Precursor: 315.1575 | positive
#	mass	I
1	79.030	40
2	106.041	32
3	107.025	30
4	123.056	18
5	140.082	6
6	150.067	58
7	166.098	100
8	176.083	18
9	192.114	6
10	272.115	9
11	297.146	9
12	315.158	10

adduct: [M+H]+
neutral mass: 314.1491
candidate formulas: C9H24Cl2N8 (+0.4 ppm), C13H27ClO6 (+1.9 ppm), C15H18N6O2 (+3.5 ppm), C14H22N2O6 (+7.8 ppm), C12H24F2N2O3S (+8.4 ppm); 38 CHNOPSFCl formulas within 10 ppm
formula: C15H18N6O2
fragments: 166.098 C8H12N3O+; 150.067 C7H8N3O+; 107.025 C5H3N2O+; 106.041 C5H4N3+; 79.030 C4H3N2+
rdbe: 10
groups: amide, methoxy, piperazine, pyrimidine
smiles: COc1cc(C)nc(N2CCN(C(=O)c3cnccn3)CC2)n1
instrument: Bruker timsTOF Pro 2
collision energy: 40 eV
ccs: 171.0
